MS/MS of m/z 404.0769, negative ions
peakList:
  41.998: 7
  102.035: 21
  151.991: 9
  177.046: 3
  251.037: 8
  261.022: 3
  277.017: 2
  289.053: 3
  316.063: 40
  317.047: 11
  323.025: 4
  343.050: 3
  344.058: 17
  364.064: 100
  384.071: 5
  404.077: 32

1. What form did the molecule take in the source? [M-H]-
2. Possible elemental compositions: C10H15F4N7O4S (-0.1 ppm), C13H21ClFNO10 (+0.9 ppm), C10H19Cl2F2N9S (+3.1 ppm), C20H15ClF3N3O (-3.5 ppm), C15H27Cl2FNO2PS (-4.8 ppm); 103 CHNOPSFCl formulas within 5 ppm
3. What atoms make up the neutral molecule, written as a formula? C20H15ClF3N3O
4. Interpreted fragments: 364.064 C20H12ClFN3O-, 344.058 C20H11ClN3O-, 317.047 C19H10ClN2O-, 316.063 C19H11ClN3-, 251.037 C15H8ClN2-, 151.991 C7H3ClNO-, 102.035 C7H4N-, 41.998 CNO-
5. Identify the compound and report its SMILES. N#Cc1ccc(C2(C3CC3)c3cc(Cl)ccc3NC(=O)N2CC(F)(F)F)cc1
6. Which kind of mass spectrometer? Orbitrap ID-X, MSn scans merged into one pseudo-MS2
7. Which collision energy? merged NCE 20/30/40/60
